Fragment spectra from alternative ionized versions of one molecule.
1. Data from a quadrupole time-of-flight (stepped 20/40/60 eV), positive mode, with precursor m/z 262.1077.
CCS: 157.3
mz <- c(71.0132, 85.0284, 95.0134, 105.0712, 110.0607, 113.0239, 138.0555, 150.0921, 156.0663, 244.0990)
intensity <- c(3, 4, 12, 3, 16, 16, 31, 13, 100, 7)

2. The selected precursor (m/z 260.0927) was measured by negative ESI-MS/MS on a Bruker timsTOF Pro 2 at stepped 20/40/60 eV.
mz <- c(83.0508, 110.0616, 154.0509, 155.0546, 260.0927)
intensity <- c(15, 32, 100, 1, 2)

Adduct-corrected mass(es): 261.1004 from 262.1077 as [M+H]+; 261.1000 from 260.0927 as [M-H]-.
formula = C14H15NO4
fragments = from the [M-H]- precursor, 154.0509 C7H8NO3-, 110.0616 C6H8NO-, 83.0508 C5H7O-
smiles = O=C(O)C1CC1C(=O)N1CCOc2ccccc2C1
